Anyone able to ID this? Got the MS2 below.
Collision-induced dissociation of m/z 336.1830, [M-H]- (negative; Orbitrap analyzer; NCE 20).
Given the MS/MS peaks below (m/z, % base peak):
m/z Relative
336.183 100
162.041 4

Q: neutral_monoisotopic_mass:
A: 337.1903
Q: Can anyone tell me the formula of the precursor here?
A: C19H22N5O-
Q: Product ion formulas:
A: 162.041 C6H4N5O-
Q: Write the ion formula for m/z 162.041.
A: C6H4N5O-
Q: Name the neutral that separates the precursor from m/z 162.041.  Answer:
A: C13H18
Q: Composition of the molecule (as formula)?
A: C19H23N5O
Q: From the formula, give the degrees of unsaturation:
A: 11
Q: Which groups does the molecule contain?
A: benzene ring, pyrazole, pyrimidine
Q: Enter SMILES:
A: c1c(C)ccc(C2(CNc3nc4[nH]ncc4c(=O)[nH]3)CCCC2)c1C
